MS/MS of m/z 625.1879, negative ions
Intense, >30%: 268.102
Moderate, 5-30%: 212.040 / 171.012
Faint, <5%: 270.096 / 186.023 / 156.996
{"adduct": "[2M-H]-", "neutral_mass": "313.0984", "formula": "C14H19NO5S", "rdbe": "6", "smiles": "COc1cccc(S(=O)(=O)N2CC(C(=O)O)CCC2C)c1", "name": "1-(3-methoxybenzenesulfonyl)-6-methylpiperidine-3-carboxylic acid", "instrument": "Bruker timsTOF Pro 2", "collision_energy": "60 eV", "ccs": "234.8"}
